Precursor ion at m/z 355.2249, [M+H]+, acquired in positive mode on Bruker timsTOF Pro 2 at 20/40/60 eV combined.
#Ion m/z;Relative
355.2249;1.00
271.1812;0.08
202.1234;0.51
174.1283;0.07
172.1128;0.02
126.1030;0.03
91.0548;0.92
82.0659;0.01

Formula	C19H26N6O
Diagnostic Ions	91.0548 = benzyl/tropylium
Groups	amide, primary amine, tertiary amine, benzene ring, piperidine, pyrrolidine
Smiles	C1CC(C(=O)N2CC(N)C(n3ccnn3)C2)CCN1Cc1ccccc1
